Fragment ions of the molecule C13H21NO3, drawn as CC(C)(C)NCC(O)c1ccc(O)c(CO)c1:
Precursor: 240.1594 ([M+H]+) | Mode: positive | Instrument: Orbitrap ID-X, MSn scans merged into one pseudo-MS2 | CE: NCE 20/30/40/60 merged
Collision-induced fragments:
166.086:35|148.076:100|133.052:52|130.065:48|121.065:34|95.049:20|91.054:27|77.039:35
